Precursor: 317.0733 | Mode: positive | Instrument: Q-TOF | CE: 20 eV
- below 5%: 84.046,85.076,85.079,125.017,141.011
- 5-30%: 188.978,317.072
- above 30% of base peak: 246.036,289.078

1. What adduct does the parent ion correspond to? [M+H]+
2. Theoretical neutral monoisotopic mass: 316.0648
3. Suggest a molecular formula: C13H17ClN2O3S
4. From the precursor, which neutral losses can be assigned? CO (carbon monoxide) to 289.078
5. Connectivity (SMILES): Cc1cccc(Cl)c1S(=O)(=O)N1CCCNC(=O)C1C
